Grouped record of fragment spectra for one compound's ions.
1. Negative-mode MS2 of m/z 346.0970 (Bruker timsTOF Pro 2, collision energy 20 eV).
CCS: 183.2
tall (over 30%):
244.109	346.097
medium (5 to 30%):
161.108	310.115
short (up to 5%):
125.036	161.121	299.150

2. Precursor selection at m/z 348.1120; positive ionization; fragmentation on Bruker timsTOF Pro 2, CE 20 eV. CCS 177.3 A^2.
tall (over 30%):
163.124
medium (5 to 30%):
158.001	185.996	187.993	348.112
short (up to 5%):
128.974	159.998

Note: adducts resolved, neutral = 347.1043 from 346.0970 as [M-H]-; 347.1047 from 348.1120 as [M+H]+.
formula	C17H18ClN3O3
fragments	from the [M+H]+ precursor, 185.996 C7H5ClNO3+, 163.124 C10H15N2+, 158.001 C6H5ClNO2+
smiles	O=C(NCC(=O)N1CCN(c2ccccc2)CC1)c1ccc(Cl)o1
name	5-chloro-N-[2-oxo-2-(4-phenylpiperazin-1-yl)ethyl]furan-2-carboxamide
